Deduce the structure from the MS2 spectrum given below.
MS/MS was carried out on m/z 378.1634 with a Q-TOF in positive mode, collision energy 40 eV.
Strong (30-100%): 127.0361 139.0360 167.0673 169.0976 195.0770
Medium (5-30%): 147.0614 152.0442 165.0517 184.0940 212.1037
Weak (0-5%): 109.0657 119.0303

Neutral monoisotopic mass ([M+H]+): 378.1634 - 1.0073 = 377.1561 Da
94 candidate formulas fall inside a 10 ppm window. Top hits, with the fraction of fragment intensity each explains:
C16H22F3N3O4 -0.3 ppm, 100%
C14H19N9O4 +0.3 ppm, 100%
C11H20FN9O5 -2.7 ppm, 100%
C19H21F2N3O3 +2.7 ppm, 100%
C12H24N7O5P -4.1 ppm, 100%
Explained-intensity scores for C19H21F2N3O3 and C14H19N9O4 are indistinguishable; the molecular formula is C19H21F2N3O3 (+2.7 ppm, RDBE 10).
The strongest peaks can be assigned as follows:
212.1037 C9H14N3O3+, loss of C10H8F2
195.0770 C9H11N2O3+, loss of C10H11F2N
184.0940 C10H12F2N+, loss of C9H10N2O3
169.0976 C8H13N2O2+, loss of C11H9F2NO
167.0673 C10H9F2+, loss of C9H13N3O3
139.0360 C8H5F2+, loss of C11H17N3O3
127.0361 C7H5F2+, loss of C12H17N3O3
Confirmed: O=C(NCC1(c2ccc(F)cc2F)CC1)Nc1cc(C2CCOCC2)on1 (C19H21F2N3O3).
